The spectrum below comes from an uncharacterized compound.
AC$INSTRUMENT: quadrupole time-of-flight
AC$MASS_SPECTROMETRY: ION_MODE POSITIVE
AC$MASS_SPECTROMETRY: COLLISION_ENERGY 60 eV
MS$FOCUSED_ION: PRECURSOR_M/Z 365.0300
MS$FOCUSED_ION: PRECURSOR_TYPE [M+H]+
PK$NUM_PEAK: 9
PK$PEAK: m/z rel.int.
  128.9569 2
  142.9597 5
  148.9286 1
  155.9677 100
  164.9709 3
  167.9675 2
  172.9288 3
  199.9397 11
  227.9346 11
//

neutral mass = 364.0219
precursor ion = C15H14ClN4OS2+
formula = C15H13ClN4OS2
groups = amide; pyrrolidine; thiophene; pyrazole; thiazole; aryl chloride
smiles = C1(n2cccn2)CCN(C(=O)c2csc(-c3ccc(Cl)s3)n2)C1
